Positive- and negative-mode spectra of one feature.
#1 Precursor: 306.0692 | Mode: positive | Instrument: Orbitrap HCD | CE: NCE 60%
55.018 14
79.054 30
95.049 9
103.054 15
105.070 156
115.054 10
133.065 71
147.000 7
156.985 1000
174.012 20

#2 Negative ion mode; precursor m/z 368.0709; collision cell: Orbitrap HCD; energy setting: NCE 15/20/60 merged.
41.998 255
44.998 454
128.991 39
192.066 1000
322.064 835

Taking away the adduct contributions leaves 323.0725 from 306.0692 as [M+H-H2O]+; 323.0727 from 368.0709 as [M+HCOO]-.
- Neutral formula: C16H15ClFNO3
- Assign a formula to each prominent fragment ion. from the [M+H-H2O]+ precursor, 156.985 C7H3ClFO+; 133.065 C9H9O+; 105.070 C8H9+; 79.054 C6H7+
- SMILES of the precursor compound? O=C(NCC1(O)CCCc2occc21)c1c(F)cccc1Cl
